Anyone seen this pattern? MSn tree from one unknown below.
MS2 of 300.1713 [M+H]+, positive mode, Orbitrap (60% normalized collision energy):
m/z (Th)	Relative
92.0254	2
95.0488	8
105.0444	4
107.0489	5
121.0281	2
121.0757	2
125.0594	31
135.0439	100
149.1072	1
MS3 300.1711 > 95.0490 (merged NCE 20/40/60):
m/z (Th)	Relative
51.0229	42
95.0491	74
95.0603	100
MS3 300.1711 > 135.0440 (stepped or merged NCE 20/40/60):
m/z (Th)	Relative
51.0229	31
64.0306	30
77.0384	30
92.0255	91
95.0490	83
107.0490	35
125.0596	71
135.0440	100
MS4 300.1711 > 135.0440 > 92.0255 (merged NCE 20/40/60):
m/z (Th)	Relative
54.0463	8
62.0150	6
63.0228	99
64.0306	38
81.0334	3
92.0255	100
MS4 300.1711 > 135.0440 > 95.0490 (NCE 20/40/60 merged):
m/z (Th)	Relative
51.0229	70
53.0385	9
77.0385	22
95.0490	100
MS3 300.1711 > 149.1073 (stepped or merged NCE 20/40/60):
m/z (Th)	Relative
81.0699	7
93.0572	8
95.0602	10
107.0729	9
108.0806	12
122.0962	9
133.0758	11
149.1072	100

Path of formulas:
C17H22N3O2+ -(C11H15N3O)-> C6H7O+
C17H22N3O2+ -(C9H15N3)-> C8H7O2+ -(C2H3O)-> C6H4O+
C17H22N3O2+ -(C9H15N3)-> C8H7O2+ -(C2O)-> C6H7O+
C17H22N3O2+ -(C8H9NO2)-> C9H13N2+
What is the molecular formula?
C17H21N3O2
Enter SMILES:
COc1cccc(C(=O)N2CCCC(c3cncn3C)C2)c1
